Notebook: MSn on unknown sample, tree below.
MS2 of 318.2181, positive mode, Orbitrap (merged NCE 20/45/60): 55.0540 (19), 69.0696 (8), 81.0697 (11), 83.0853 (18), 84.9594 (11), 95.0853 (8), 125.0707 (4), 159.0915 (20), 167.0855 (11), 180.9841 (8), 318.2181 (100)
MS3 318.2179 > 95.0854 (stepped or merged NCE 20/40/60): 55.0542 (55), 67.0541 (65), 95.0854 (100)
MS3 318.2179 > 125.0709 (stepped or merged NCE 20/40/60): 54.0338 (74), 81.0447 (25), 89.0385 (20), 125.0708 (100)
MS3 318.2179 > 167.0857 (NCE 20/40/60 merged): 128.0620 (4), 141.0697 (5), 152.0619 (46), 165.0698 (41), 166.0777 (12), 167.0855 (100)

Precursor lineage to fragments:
C18H28N3O2+ -(C11H17N3O2)-> C7H11+
C18H28N3O2+ -(C12H19NO)-> C6H9N2O+
Adduct: [M+H]+
Formula: C18H27N3O2
Smiles: C1(c2nc(C#N)c(N3CCOCC3)o2)CCC(CCCC)CC1
